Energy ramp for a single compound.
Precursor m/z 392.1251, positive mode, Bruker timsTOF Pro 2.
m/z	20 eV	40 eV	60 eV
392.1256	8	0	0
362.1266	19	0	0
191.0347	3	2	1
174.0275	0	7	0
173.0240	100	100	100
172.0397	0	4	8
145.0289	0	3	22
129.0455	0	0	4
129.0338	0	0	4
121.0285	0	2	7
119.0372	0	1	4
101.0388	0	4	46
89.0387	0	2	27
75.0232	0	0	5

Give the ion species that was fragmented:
[M+H]+
Top-ranked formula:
C21H17N3O5
Identify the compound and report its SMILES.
N(C(=O)c1cc2ccccc2oc1=O)c1nonc1-c1ccc(OC(C)C)cc1
